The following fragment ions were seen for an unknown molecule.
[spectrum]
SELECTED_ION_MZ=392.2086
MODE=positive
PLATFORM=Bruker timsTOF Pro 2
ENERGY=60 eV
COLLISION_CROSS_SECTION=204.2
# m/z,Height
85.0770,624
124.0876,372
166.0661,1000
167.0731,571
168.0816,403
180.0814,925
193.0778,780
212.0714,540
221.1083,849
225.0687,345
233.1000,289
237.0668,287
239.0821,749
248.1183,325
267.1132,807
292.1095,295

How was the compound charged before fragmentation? [M+H]+
Suggest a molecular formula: C22H25N5O2
Give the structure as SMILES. c1cccc2nc3c(c(C(=O)O)c12)CN(CC)CC3=Cc1cnc(N(C)C)n1C
